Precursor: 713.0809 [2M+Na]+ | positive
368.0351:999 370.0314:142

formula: C12H15N3O5S2
instrument: Bruker timsTOF Pro 2
collision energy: stepped 20/40/60 eV
ccs: 237.1
